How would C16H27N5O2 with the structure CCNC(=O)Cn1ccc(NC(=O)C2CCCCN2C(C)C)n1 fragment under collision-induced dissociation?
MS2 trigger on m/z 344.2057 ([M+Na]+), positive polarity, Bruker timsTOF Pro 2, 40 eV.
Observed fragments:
intense: 126.1285 [C8H16N+] 191.0909 [C7H12N4NaO+] 219.0846 [C8H12N4NaO2+]
moderate: 84.0813 [C5H10N+] 344.2122
faint: 97.0594 183.0889 232.1453 [C13H18N3O+]
